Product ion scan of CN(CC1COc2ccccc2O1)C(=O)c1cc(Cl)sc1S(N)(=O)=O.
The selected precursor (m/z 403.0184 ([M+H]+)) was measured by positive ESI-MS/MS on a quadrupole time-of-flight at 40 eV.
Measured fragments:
DOMINANT, 30-100% | 223.9244 144.9520
INTERMEDIATE, 5-30% | 180.1026 121.0293 119.0498 104.9570 159.9623 149.0602 131.9677 121.0658
MINOR, 0-5% | 147.0445 385.9922 147.9620 160.9470 103.0556 77.0393 91.0556
